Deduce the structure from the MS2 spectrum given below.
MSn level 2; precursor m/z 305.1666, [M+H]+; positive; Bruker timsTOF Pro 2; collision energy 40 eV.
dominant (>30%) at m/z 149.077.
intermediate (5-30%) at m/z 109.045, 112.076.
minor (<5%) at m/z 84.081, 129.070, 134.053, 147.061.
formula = C17H21FN2O2
smiles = CN1C(=O)CCCC1C(=O)NC1CCCc2cc(F)ccc21
